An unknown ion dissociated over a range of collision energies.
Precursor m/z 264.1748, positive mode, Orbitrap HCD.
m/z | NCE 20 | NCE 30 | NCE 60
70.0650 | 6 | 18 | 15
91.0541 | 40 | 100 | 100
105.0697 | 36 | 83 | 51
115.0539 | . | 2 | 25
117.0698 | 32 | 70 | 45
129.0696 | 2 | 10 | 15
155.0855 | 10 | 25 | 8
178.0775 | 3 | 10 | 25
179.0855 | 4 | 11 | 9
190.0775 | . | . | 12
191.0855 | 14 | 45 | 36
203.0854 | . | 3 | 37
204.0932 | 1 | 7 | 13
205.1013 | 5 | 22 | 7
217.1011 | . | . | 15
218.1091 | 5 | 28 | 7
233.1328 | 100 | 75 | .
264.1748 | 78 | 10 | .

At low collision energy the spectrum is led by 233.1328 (C18H17+); at high energy, 91.0541 (C7H7+) takes over.
Which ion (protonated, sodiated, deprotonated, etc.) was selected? [M+H]+
Interpreted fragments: 233.1328 C18H17+; 218.1091 C17H14+; 217.1011 C17H13+; 205.1013 C16H13+; 204.0932 C16H12+; 203.0854 C16H11+; 191.0855 C15H11+; 190.0775 C15H10+
What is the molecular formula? C19H21N
Proposed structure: CNCCC=C1c2ccccc2CCc2ccccc21
Identify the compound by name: nortriptyline
